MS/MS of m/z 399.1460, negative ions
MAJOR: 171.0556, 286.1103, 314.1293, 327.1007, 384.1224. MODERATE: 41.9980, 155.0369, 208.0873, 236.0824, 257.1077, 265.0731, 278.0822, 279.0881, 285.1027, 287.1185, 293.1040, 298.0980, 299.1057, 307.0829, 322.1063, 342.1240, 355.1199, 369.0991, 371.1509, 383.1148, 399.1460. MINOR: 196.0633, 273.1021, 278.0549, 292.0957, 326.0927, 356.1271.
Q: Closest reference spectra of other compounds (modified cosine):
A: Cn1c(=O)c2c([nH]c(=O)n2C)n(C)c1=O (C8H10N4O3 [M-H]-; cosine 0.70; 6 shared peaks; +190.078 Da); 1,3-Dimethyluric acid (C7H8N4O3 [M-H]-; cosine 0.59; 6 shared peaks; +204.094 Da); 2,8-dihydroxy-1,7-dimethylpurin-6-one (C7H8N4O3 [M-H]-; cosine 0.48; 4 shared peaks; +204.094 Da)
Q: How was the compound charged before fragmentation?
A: [M-H]-
Q: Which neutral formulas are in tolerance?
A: C23H20N4O3 (-0.7 ppm), C15H30ClN2O6P (+0.7 ppm), C15H24N6O5S (+1.0 ppm), C16H26ClN6O2P (-2.7 ppm), C12H23ClF2N8O3 (-4.2 ppm); 67 CHNOPSFCl formulas within 5 ppm
Q: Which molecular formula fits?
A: C23H20N4O3
Q: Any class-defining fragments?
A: 41.9980 = cyanate
Q: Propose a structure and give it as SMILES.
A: CN1C(=O)C(c2c(-c3ccccc3)[nH]c3c2c(=O)n(C)c(=O)n3C)c2ccccc21
Q: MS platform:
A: Orbitrap ID-X
Q: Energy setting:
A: NCE 60%
